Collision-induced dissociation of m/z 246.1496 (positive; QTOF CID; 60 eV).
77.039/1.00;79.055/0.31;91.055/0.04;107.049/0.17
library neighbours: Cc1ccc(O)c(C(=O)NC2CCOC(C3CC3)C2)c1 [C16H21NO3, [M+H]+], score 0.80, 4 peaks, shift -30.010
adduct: [M+H]+
formula: C15H19NO2
rdbe: 7
smiles: C=CC1CCN(C(=O)Cc2ccccc2O)CC1
